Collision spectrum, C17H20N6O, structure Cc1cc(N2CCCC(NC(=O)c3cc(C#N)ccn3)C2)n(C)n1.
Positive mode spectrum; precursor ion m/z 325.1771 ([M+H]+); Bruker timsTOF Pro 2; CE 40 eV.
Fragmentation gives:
103.0295 / 0.15, 110.0718 / 0.38, 122.0716 / 0.22, 124.0871 / 0.32, 150.1028 / 0.26, 163.1106 / 0.34
178.1341 / 1.00, 221.1399 / 0.35
